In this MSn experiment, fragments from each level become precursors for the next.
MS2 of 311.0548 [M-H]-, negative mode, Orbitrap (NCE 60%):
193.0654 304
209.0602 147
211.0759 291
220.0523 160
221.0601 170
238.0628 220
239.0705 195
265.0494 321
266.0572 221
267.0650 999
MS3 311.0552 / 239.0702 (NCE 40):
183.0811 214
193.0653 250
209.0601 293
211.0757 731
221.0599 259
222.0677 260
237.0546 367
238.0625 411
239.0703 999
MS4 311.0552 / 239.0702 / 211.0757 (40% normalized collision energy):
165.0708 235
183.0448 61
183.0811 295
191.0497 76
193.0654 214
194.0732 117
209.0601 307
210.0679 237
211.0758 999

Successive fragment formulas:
C17H11O6-, minus C2O3 gives C15H11O3-, minus CO gives C14H11O2-
- MolecularFormula: C17H12O6
- Which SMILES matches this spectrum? O=C(O)c1cc(-c2ccc(O)c(O)c2)c2cc(O)c(O)cc2c1
- Identified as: KS IV
